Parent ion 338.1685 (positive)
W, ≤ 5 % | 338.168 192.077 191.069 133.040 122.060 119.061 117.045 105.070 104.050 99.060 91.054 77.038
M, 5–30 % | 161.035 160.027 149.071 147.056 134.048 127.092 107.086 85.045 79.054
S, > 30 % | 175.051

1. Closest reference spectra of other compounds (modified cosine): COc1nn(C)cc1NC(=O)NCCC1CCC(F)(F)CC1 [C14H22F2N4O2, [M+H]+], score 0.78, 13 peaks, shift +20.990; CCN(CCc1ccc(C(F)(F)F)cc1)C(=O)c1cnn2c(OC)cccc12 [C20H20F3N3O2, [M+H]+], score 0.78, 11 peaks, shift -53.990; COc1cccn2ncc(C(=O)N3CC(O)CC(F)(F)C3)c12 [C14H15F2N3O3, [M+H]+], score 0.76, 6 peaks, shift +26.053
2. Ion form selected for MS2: [M+H]+
3. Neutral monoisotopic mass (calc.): 337.1602
4. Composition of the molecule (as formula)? C17H21F2N3O2
5. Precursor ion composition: C17H22F2N3O2+
6. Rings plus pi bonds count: 8
7. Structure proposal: COc1cccc2c(C(=O)NCCC3CCC(F)(F)CC3)cnn12
8. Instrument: Bruker timsTOF Pro 2
9. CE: 40 eV
10. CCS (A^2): 185.7
